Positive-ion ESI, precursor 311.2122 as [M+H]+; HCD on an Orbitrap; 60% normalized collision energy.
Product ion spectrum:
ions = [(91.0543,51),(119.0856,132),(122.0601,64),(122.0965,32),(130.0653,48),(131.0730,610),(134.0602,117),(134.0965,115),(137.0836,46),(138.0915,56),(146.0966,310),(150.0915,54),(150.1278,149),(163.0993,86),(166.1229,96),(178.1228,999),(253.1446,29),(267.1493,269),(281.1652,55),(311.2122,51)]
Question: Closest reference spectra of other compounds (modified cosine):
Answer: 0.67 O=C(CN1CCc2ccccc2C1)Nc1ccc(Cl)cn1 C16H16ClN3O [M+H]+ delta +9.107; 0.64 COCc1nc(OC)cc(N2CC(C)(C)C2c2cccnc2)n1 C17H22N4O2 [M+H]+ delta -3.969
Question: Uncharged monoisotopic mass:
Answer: 310.2045
Question: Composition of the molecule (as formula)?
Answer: C20H26N2O
Question: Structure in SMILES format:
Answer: Cc1cc(C)cc(C)c1N=Cc1ccc(N(CC)CC)cc1O
